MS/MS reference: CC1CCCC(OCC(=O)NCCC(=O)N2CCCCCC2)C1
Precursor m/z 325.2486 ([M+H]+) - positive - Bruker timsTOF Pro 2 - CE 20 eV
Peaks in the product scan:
m/z | 97.1020 | 100.1124 | 130.0503 | 154.1236 | 226.1445 | 229.1552 | 325.2491
norm. int. | 2 | 32 | 9 | 5 | 18 | 100 | 90
annotation | C7H13+ | C6H14N+ | C5H8NO3+ | C9H16NO+ | C12H20NO3+ | C11H21N2O3+ | C18H33N2O3+
CCS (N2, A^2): 190.6
